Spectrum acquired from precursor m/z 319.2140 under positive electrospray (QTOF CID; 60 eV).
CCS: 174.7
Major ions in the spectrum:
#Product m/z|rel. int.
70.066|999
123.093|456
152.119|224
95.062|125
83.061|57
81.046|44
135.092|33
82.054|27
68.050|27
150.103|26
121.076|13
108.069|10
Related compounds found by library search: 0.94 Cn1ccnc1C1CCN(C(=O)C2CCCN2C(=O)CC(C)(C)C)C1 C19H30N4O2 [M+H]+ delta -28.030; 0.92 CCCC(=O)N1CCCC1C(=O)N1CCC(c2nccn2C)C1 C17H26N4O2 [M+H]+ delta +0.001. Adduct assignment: [M+H]+. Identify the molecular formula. C17H26N4O2. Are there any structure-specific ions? 70.066 = pyrrolinium (proline/pyrrolidine immonium). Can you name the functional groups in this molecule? amide; piperidine; pyrrolidine; imidazole. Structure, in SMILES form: CCCC(=O)N1CCCC1C(=O)N1CCCC(c2ncc[nH]2)C1.
